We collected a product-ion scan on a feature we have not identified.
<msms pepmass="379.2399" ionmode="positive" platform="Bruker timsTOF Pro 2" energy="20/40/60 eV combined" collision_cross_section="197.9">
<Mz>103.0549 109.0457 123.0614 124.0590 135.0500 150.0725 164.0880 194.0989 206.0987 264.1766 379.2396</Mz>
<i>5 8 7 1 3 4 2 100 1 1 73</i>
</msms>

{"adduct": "[M+H]+", "formula": "C21H31FN2O3", "smiles": "CC(C)CC1CC(NC(=O)C(c2cccc(F)c2)N2CCOCC2)CCO1"}
